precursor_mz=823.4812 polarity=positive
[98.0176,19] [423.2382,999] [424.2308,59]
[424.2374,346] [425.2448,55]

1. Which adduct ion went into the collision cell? [2M+Na]+
2. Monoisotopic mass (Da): 400.2474
3. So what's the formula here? C22H32N4O3
4. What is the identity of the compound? N-{[6-(cyclopentyloxy)pyridin-3-yl]methyl}-1-(pyrrolidine-1-carbonyl)piperidine-4-carboxamide
5. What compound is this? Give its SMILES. O=C(NCc1ccc(OC2CCCC2)nc1)C1CCN(C(=O)N2CCCC2)CC1
6. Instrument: Bruker timsTOF Pro 2
7. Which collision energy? 20 eV
